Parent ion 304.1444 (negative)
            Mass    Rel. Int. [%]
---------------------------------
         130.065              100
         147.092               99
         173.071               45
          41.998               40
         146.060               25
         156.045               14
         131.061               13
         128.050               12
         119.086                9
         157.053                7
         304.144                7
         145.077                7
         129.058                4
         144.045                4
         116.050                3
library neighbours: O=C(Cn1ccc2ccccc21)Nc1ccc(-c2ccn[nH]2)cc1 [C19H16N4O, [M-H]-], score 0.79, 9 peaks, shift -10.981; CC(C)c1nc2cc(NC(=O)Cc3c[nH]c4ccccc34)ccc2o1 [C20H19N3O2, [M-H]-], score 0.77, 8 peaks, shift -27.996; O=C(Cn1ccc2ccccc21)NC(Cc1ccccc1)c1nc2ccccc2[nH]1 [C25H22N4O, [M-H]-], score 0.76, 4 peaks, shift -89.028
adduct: [M-H]-
formula: C19H19N3O
precursor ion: C19H18N3O-
diagnostic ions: 41.998 = cyanate
groups: amide; benzene ring; indole
smiles: Cc1ccc(C=NNC(=O)Cc2c[nH]c3ccccc23)c(C)c1
instrument: Orbitrap ID-X
collision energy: 45% (normalized)
